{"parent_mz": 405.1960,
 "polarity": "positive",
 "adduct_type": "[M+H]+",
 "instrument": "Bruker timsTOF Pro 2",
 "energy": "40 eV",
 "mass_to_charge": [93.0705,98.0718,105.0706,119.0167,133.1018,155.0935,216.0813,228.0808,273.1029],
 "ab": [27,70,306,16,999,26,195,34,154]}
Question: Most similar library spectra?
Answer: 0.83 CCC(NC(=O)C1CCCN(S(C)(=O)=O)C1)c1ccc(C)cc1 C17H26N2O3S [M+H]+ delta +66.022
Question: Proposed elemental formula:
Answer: C20H28N4O3S
Question: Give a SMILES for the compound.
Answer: Cc1cccc(C(C)(C)NCC(=O)Nc2cc(C)nn2C2CCS(=O)(=O)C2)c1
